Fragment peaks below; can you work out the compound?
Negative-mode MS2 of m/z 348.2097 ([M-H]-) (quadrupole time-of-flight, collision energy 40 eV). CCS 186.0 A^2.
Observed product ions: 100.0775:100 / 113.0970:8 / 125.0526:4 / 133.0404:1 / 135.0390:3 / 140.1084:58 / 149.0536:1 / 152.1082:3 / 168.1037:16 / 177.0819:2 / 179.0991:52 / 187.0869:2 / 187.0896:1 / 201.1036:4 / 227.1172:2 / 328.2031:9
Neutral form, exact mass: 349.2166. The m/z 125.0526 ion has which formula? C6H6FN2-. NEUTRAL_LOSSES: FH (hydrogen fluoride) to 328.2031. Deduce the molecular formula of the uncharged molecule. C19H28FN3O2. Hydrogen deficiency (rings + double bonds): 7. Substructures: amide, aniline nitrogen, benzene ring, pyrrolidine, aryl fluoride. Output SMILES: CC(C)(C)C(=O)NCCCC(=O)Nc1c(F)cccc1N1CCCC1. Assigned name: 4-(2,2-dimethylpropanamido)-N-[2-fluoro-6-(pyrrolidin-1-yl)phenyl]butanamide.
